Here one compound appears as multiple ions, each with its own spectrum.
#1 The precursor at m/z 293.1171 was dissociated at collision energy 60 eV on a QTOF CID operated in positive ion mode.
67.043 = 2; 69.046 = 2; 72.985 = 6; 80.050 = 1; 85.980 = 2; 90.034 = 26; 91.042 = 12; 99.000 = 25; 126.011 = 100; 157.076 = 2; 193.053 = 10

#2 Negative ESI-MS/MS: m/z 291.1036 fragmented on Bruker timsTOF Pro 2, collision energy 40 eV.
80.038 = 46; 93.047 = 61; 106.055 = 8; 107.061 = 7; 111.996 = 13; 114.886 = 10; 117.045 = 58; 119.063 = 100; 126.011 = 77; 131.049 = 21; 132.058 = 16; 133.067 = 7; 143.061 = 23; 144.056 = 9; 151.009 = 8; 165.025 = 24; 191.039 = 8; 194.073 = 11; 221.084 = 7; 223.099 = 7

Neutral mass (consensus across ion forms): 292.1098 from 293.1171 as [M+H]+, 292.1109 from 291.1036 as [M-H]-
FORMULA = C14H17ClN4O
FRAGMENTS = from the [M+H]+ precursor, 193.053 C10H10ClN2+, 126.011 C6H5ClN+, 91.042 C6H5N+, 90.034 C6H4N+
SMILES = COC1CC(c2ncc[nH]2)N(Cc2ccncc2Cl)C1
